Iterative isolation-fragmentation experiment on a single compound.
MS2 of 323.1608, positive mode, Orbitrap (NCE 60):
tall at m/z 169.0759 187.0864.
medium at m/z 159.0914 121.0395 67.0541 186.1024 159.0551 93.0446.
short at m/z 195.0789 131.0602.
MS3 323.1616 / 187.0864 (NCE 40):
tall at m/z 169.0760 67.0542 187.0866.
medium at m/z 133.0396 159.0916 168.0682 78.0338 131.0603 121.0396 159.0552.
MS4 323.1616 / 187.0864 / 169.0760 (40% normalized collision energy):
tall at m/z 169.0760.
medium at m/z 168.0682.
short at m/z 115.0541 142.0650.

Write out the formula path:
C17H19N6O+, minus C6H8N4 gives C11H11N2O+, minus H2O gives C11H9N2+
1. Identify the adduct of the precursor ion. [M+H]+
2. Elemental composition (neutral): C17H18N6O
3. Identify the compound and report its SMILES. NC(=O)c1cnccc1N1CCC(c2nnc3ccccn23)CC1
